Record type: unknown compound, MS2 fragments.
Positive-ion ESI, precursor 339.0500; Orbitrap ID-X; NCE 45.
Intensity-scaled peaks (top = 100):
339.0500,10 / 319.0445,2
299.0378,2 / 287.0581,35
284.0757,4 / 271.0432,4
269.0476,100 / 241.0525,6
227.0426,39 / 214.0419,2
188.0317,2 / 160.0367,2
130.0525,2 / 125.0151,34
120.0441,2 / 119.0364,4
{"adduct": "[M+H]+", "neutral_mass": "338.0434", "precursor_ion": "C16H11ClF3N2O+", "fragments": "269.0476 C15H10ClN2O+, 227.0426 C10H6F3N2O+, 125.0151 C7H6Cl+", "diagnostic_ions": "125.0151 = chlorobenzyl", "formula": "C16H10ClF3N2O", "rdbe": "11", "groups": "ketone, benzene ring, pyridine, imidazole, trifluoromethyl, aryl chloride", "smiles": "O=C(c1nc(Cc2ccc(Cl)cc2)n2ccccc12)C(F)(F)F"}
